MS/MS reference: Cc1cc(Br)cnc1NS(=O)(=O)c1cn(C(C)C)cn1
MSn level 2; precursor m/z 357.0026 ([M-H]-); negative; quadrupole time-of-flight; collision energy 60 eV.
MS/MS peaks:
BEGIN PEAKS
173.0365: 0.09
109.0774: 1.00
109.0412: 0.07
82.0175: 0.02
78.9188: 0.35
67.0315: 0.04
63.9632: 0.03
END PEAKS
Collision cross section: 177.2
